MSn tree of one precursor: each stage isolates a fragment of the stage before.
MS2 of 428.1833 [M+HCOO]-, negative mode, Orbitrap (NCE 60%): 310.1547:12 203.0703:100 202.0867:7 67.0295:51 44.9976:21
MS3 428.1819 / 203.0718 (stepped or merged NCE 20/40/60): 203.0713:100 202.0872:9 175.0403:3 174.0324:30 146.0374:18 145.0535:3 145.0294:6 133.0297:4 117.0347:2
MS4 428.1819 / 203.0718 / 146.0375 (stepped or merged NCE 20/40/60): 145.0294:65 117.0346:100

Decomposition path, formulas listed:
C22H26N3O6-, minus C10H15N3O3 gives C12H11O3-, minus C3H5O gives C9H6O2-
{"formula": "C21H25N3O4", "smiles": "c12cc(OC(C)C(=O)NCCCn3ccnc3)ccc1c(CCC)cc(=O)o2"}
